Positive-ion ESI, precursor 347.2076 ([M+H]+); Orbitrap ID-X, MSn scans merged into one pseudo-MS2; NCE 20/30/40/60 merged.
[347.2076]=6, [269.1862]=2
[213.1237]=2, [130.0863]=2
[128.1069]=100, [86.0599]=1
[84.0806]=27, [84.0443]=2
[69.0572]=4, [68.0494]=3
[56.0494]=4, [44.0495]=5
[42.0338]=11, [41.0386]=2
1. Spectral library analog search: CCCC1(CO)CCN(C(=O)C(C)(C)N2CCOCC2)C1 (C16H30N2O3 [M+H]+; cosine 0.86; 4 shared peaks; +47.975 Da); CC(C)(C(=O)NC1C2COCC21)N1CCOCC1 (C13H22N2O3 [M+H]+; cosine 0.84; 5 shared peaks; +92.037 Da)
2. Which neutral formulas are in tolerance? C16H28F2N4S (+0.1 ppm), C18H26N4O3 (-0.5 ppm), C11H26N10OS (-2.5 ppm), C13H29F3N4OS (-3.2 ppm); 16 CHNOPSFCl formulas within 5 ppm
3. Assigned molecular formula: C18H26N4O3
4. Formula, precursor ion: C18H27N4O3+
5. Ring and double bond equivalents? 8
6. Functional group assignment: amide, tertiary amine, pyridine, piperazine, morpholine
7. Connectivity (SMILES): CC(C)(C(=O)N1CCN(C(=O)c2cccnc2)CC1)N1CCOCC1
8. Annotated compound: 2-methyl-2-(morpholin-4-yl)-1-[4-(pyridine-3-carbonyl)piperazin-1-yl]propan-1-one
